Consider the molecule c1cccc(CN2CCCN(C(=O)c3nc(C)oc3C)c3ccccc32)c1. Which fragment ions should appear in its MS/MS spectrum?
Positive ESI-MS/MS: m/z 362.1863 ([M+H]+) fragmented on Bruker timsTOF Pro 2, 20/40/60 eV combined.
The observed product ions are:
strong (>30%): 124.040 [C6H6NO2+] 147.093 [C9H11N2+] 362.187 [C22H24N3O2+]
medium (5-30%): 82.030 [C4H4NO+] 91.055 [C7H7+] 119.061 [C7H7N2+] 130.066 [C9H8N+] 132.069 [C8H8N2+] 209.108 [C14H13N2+] 237.140 [C16H17N2+] 238.147 [C16H18N2+] 271.132 [C15H17N3O2+]
weak (<5%): 220.113 [C16H14N+] 265.135 [C17H17N2O+] 270.125 [C15H16N3O2+]
CCS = 181.4
